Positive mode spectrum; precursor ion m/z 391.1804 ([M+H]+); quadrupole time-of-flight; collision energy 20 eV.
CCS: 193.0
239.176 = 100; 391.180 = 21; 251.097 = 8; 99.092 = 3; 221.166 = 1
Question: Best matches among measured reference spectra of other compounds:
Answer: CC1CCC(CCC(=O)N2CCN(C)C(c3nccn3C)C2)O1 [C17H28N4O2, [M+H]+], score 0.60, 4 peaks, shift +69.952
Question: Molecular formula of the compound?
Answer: C19H26N4O3S
Question: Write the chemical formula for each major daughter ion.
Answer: 251.097 C11H15N4OS+, 239.176 C13H23N2O2+, 99.092 C5H11N2+
Question: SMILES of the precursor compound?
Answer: C1CN(Cc2nc(-c3cccs3)no2)CCN1C(=O)C(O)C1CCCCC1
